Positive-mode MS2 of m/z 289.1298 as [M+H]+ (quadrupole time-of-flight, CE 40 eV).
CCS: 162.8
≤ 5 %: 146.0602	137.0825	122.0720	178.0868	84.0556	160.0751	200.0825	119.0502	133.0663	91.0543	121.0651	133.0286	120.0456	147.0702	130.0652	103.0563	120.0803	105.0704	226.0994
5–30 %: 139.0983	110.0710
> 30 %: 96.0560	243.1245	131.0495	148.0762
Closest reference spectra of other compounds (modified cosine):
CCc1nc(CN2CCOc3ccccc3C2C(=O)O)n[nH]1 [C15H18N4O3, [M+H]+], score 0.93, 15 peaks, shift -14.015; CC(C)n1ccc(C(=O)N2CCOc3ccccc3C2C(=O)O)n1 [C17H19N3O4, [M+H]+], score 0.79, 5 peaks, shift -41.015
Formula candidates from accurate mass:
C14H16N4O3 (+1.0 ppm), C9H19F3N4OS (-2.2 ppm), C11H22F2O4S (+6.4 ppm); 29 CHNOPSFCl formulas within 10 ppm
Assigned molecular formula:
C14H16N4O3
Major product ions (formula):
243.1245 C13H15N4O+; 131.0495 C9H7O+; 96.0560 C4H6N3+
Substructure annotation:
carboxylic acid; tertiary amine; benzene ring
Assigned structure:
C(=O)(O)C1c2ccccc2OCCN1Cc1nc(C)n[nH]1
What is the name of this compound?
4-[(3-methyl-1H-1,2,4-triazol-5-yl)methyl]-2,3,4,5-tetrahydro-1,4-benzoxazepine-5-carboxylic acid
